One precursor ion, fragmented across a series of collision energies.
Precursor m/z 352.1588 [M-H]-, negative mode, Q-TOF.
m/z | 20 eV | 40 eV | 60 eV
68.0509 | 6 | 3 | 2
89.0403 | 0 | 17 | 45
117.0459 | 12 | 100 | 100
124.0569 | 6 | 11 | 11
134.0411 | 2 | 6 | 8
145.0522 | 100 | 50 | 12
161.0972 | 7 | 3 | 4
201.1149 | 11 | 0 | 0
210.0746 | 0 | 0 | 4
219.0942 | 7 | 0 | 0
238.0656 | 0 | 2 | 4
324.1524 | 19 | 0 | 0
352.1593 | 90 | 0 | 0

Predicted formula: C19H20FN5O. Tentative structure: Cc1ccc(F)cc1NC(=O)C(C(C)C)n1nnc(-c2ccccc2)n1. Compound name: N-(5-fluoro-2-methylphenyl)-3-methyl-2-(5-phenyl-2H-1,2,3,4-tetrazol-2-yl)butanamide.
